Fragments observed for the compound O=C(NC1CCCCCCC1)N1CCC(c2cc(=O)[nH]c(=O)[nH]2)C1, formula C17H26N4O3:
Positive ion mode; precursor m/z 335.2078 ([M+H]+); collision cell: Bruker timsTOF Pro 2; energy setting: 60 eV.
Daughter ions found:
strong (>30%): 153.066
medium (5-30%): 82.065 92.051 94.064 110.059 122.060 151.053 165.064
